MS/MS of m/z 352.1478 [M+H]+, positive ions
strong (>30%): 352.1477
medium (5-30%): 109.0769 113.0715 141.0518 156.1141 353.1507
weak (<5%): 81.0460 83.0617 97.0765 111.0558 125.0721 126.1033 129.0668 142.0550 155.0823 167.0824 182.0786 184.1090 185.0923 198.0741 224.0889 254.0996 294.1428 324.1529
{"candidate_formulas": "C10H19F2N9OS (+1.1 ppm), C17H19F2N3O3 (+3.1 ppm), C17H25N3OS2 (-9.6 ppm); 64 CHNOPSFCl formulas within 10 ppm", "formula": "C17H19F2N3O3", "fragments": "294.1428 C15H18F2N3O+; 182.0786 C10H10F2N+; 156.1141 C7H14N3O+; 141.0518 C8H7F2+; 113.0715 C5H9N2O+", "name": "2-(2,6-difluorophenyl)-1-{3-[(3-ethyl-1,2,4-oxadiazol-5-yl)methoxy]azetidin-1-yl}propan-1-one", "smiles": "CCc1noc(COC2CN(C(=O)C(C)c3c(F)cccc3F)C2)n1", "instrument": "Bruker timsTOF Pro 2", "collision_energy": "20 eV"}
